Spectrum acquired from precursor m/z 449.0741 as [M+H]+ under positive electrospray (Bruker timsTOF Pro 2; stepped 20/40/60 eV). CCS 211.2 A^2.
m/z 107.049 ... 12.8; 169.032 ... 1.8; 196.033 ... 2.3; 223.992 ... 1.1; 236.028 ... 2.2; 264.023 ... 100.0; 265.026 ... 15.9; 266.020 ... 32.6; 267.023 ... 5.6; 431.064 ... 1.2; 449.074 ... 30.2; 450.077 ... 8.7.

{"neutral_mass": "448.0660", "candidate_formulas": "C21H18ClFN2O4S (+1.9 ppm), C16H23Cl2FO9 (-7.8 ppm), C24H20Cl2F2S (+8.3 ppm); 397 CHNOPSFCl formulas within 10 ppm", "formula": "C21H18ClFN2O4S", "smiles": "CS(=O)(=O)c1ccc(CNC(=O)c2cn(C3CC3)c3cc(Cl)c(F)cc3c2=O)cc1"}
